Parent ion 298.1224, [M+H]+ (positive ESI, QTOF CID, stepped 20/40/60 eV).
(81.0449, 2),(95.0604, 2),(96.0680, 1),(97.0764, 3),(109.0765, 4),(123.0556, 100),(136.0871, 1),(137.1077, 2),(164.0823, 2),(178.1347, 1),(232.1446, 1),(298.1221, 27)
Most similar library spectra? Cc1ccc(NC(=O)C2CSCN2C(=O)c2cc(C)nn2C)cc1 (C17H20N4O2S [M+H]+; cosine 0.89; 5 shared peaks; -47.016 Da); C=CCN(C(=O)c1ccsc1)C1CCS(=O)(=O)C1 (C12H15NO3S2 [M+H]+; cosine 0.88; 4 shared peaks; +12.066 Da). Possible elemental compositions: C21H15NO (-0.8 ppm), C13H19N3O3S (+1.4 ppm), C13H17ClFN5 (-1.8 ppm), C18H16FNO2 (-4.7 ppm), C13H19F4NS (-7.8 ppm); 32 CHNOPSFCl formulas within 10 ppm. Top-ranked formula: C13H19N3O3S. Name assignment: N-(1,1-dioxo-1lambda6-thiolan-3-yl)-1,3-dimethyl-N-(prop-2-en-1-yl)-1H-pyrazole-5-carboxamide. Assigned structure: C=CCN(C(=O)c1cc(C)nn1C)C1CCS(=O)(=O)C1.
